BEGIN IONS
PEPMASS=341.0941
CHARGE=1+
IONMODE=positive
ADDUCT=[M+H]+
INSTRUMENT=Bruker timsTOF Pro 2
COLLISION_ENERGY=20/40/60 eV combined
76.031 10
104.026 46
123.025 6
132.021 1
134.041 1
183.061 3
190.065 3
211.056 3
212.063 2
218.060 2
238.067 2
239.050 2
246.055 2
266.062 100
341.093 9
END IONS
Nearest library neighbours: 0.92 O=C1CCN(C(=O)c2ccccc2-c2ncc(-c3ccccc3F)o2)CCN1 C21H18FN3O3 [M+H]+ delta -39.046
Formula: C18H13FN2O4
Formula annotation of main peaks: 266.062 C16H9FNO2+, 104.026 C7H4O+, 76.031 C6H4+
Can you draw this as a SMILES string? NC(=O)COC(=O)c1ccccc1-c1ncc(-c2ccccc2F)o1
